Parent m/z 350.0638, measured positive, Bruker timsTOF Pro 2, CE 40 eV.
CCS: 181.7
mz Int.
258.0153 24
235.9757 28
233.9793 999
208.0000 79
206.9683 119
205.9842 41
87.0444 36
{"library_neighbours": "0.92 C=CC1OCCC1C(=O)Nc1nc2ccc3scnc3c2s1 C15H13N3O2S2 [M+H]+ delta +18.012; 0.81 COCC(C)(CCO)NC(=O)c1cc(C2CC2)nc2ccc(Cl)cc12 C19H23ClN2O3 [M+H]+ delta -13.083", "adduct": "[M+H]+", "neutral_mass": "349.0555", "formula": "C15H15N3O3S2", "rdbe": "10", "smiles": "CCOC1(C(=O)Nc2nc3ccc4scnc4c3s2)CCOC1"}
